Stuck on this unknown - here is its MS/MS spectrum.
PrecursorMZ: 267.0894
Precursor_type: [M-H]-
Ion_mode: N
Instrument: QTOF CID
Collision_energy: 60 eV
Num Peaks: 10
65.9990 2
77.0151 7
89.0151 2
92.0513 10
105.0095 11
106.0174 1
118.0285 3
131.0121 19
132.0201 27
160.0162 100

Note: [M-H]- assumed; M = 267.0894 + 1.0073 = 268.0967 Da.
The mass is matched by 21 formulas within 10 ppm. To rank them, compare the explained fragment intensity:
C11H13FN4O3 -1.8 ppm, 100%
C14H12N4O2 +2.4 ppm, 100%
C12H17N2O3P -3.7 ppm, 100%
C13H17ClN2O2 -4.4 ppm, 100%
C9H13ClN8 +5.6 ppm, 100%
No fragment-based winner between C14H12N4O2 and C9H13ClN8; C14H12N4O2 is assigned (+2.4 ppm, RDBE 11).
Fragment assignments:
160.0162 C7H2N3O2-, loss of C7H9N
132.0201 C6H2N3O-, loss of C8H9NO
118.0285 C7H4NO-, loss of C7H7N3O
92.0513 C6H6N-, loss of C8H5N3O2
Formula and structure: C14H12N4O2; Cc1noc2ncc(NC(=O)Cc3cccnc3)cc12
